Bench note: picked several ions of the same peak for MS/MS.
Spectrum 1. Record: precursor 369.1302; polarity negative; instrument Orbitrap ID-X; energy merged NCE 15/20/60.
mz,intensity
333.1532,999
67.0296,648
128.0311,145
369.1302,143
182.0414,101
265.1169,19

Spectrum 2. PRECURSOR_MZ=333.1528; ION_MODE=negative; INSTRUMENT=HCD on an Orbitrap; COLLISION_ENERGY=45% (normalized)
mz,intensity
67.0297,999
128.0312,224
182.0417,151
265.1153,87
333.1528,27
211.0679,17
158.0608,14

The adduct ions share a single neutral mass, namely 334.1608 from 369.1302 as [M+Cl]-; 334.1601 from 333.1528 as [M-H]-.
Which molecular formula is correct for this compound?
C17H20F2N4O
Annotated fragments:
from the [M+Cl]- precursor, 333.1532 C17H19F2N4O-; 128.0311 C6H4F2N-; 67.0296 C3H3N2-
Structure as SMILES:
CC(C(=O)Nc1ccc(F)c(F)c1)N1CCCC(n2cccn2)C1
